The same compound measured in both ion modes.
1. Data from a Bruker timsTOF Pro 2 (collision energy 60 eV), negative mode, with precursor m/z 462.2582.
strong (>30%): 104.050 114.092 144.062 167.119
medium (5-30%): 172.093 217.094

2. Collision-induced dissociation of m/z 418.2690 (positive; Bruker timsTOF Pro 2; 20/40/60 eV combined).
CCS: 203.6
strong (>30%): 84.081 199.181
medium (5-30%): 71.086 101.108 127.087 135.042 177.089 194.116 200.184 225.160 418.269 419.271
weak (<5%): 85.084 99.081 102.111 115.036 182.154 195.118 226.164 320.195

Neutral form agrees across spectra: 417.2600 from 462.2582 as [M+HCOO]-, 417.2617 from 418.2690 as [M+H]+.
1. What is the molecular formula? C21H34F3N3O2
2. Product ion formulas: from the [M+HCOO]- precursor, 172.093 C9H12F2N-; 167.119 C9H15N2O-; 144.062 C7H8F2N-; 114.092 C6H12NO-
3. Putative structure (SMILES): C(=O)(C(CC)CC)N1CCC(NC(=O)NC23CCC(C(F)(F)F)(CC2)CC3)CC1
